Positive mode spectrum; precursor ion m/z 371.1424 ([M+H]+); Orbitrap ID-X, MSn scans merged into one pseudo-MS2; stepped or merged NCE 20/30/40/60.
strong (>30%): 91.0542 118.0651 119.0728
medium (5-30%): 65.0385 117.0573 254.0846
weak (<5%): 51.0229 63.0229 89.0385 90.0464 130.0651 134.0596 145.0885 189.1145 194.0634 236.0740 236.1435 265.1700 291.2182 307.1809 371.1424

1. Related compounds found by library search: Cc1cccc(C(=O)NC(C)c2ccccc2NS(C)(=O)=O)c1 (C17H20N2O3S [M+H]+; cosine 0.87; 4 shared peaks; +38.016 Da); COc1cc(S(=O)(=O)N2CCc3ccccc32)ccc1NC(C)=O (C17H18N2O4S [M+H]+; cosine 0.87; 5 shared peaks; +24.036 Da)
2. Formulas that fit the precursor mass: C20H22N2O3S (0.0 ppm), C10H20F2N8O3S (+1.1 ppm), C13H22N8OS2 (-1.8 ppm), C22H23ClO3 (+4.2 ppm); 54 CHNOPSFCl formulas within 5 ppm
3. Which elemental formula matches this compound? C20H22N2O3S
4. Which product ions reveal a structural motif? 91.0542 = benzyl/tropylium
5. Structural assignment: CC(=O)N1CCc2ccc(S(=O)(=O)N3CCc4ccccc43)cc2CC1
